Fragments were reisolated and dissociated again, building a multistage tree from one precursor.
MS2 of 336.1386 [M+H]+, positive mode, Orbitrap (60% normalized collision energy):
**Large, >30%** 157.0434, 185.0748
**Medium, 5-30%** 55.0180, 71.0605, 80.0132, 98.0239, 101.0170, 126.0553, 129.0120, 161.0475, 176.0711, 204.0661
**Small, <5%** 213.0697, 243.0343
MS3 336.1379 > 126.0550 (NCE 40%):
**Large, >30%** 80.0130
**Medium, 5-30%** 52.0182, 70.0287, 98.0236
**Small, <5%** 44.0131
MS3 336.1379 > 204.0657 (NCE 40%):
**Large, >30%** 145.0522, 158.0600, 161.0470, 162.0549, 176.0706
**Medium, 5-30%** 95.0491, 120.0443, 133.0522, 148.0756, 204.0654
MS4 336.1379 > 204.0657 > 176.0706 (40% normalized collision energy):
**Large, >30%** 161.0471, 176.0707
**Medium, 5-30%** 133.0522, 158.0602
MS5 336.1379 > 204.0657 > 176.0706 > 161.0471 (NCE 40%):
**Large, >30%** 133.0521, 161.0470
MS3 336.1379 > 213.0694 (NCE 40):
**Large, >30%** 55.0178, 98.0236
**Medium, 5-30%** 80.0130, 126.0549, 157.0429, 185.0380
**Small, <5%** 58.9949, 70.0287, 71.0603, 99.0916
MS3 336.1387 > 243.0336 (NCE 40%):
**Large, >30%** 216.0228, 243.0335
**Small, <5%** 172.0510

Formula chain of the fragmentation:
C16H22N3O3S+ -(C10H14N2OS)-> C6H8NO2+
C16H22N3O3S+ -(C5H12N2S)-> C11H10NO3+ -(CO)-> C10H10NO2+ -(CH3)-> C9H7NO2+
C16H22N3O3S+ -(C7H9NO)-> C9H13N2O2S+
C16H22N3O3S+ -(C3H13N2O)-> C13H9NO2S+
1. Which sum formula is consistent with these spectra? C16H21N3O3S
2. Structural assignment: CCN=C1SC(C(=O)Nc2ccccc2OC)CC(=O)N1CC
3. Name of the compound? 3-ethyl-2-(ethylimino)-N-(2-methoxyphenyl)-4-oxo-1,3-thiazinane-6-carboxamide
